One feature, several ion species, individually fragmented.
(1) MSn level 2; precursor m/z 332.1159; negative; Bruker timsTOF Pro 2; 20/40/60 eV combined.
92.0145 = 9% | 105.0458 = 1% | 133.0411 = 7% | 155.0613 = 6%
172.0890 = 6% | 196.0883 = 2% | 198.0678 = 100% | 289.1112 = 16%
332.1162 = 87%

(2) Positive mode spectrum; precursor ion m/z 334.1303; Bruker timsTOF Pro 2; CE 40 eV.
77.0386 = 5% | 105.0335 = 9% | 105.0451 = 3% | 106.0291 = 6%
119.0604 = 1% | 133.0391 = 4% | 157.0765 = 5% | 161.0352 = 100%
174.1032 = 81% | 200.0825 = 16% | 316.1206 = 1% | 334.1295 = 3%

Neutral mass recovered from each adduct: 333.1232 from 332.1159 as [M-H]-, 333.1230 from 334.1303 as [M+H]+.
Formula	C18H15N5O2
Fragments	from the [M+H]+ precursor, 200.0825 C11H10N3O+, 174.1032 C10H12N3+, 161.0352 C8H5N2O2+, 105.0335 C7H5O+, 77.0386 C6H5+
Smiles	Cc1cnc(-c2cccc(NC(=O)c3cc(-c4ccco4)[nH]n3)c2)[nH]1
